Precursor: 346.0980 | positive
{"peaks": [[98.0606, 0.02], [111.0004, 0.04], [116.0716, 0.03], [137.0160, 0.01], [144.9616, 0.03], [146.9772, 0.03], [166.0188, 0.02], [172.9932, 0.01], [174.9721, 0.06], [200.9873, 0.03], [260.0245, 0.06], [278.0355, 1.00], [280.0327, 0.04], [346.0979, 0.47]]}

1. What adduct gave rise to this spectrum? [M+H]+
2. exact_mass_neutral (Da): 345.0898
3. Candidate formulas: C12H22ClF2N3S2 (-1.3 ppm), C16H21Cl2NO3 (+2.5 ppm), C15H15F4N3S (-4.5 ppm); 86 CHNOPSFCl formulas within 10 ppm
4. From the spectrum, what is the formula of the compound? C16H21Cl2NO3
5. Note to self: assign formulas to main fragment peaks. 278.0355 C11H14Cl2NO3+, 260.0245 C11H12Cl2NO2+, 174.9721 C7H5Cl2O+
6. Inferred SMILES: OC(CNC1COC2(CCC2)C1)COc1cccc(Cl)c1Cl
7. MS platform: Bruker timsTOF Pro 2
8. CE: stepped 20/40/60 eV
9. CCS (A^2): 178.3
